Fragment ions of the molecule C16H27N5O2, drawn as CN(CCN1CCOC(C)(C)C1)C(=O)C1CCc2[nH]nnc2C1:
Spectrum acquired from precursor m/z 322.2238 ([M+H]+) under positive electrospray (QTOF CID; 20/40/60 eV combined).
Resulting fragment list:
322.224  384 [C16H28N5O2+]
207.125  999 [C10H15N4O+]
179.118  66 [C10H15N2O+]
138.092  27 [C8H12NO+]
122.067  52
112.076  144 [C6H10NO+]
94.065  59 [C6H8N+]
86.060  28 [C4H8NO+]
Ion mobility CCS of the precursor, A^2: 176.3
